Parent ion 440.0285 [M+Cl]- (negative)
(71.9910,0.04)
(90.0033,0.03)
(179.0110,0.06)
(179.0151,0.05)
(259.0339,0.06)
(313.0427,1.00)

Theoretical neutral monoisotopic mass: 405.0584
Possible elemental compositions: C16H15F4N3OS2 (-0.4 ppm), C15H20ClN3O4S2 (+1.8 ppm), C18H17Cl2N5S (+2.3 ppm); 222 CHNOPSFCl formulas within 10 ppm
Which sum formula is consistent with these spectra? C15H20ClN3O4S2
Peak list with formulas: 313.0427 C13H14ClN2O3S-, 90.0033 C2H4NOS-, 71.9910 C2H2NS-
Groups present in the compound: amide; sulfonamide; thioether; benzene ring; pyrrolidine; aryl chloride
Output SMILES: NC(=O)CSCCC(=O)Nc1ccc(Cl)c(S(=O)(=O)N2CCCC2)c1
Structure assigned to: 3-[(carbamoylmethyl)sulfanyl]-N-[4-chloro-3-(pyrrolidine-1-sulfonyl)phenyl]propanamide
MS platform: Bruker timsTOF Pro 2
CE: 40 eV
CCS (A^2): 195.1
